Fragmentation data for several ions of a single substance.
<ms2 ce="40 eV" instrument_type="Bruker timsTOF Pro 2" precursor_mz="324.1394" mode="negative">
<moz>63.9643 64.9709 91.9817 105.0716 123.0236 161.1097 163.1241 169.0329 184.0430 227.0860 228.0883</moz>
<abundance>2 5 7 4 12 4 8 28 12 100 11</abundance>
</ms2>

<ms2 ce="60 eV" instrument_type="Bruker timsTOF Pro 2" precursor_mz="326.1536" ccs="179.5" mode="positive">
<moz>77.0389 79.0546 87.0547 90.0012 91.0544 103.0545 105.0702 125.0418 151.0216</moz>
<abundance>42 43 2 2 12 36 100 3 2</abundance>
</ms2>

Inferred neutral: 325.1467 from 324.1394 as [M-H]-; 325.1463 from 326.1536 as [M+H]+
- Write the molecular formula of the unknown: C15H23N3O3S
- Which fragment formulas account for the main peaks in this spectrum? from the [M-H]- precursor, 227.0860 C10H15N2O2S-; 184.0430 C8H10NO2S-; 169.0329 C8H9O2S-; 123.0236 C2H7N2O2S-; 91.9817 CH2NO2S-
- Inferred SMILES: Cc1ccc(C)c(S(=O)(=O)NCCNC(=O)NCC2CC2)c1
